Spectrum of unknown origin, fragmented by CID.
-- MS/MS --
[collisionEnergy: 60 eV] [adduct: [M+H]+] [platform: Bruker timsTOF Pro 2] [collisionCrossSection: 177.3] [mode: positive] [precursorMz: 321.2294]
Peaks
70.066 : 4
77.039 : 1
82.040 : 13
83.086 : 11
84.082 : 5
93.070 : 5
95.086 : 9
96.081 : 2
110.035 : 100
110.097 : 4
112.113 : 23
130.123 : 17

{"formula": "C17H28N4O2", "smiles": "O=C(Nc1ccn(C2CCCCC2)n1)N1CCCC(CO)CC1", "name": "N-(1-cyclohexyl-1H-pyrazol-3-yl)-4-(hydroxymethyl)azepane-1-carboxamide"}
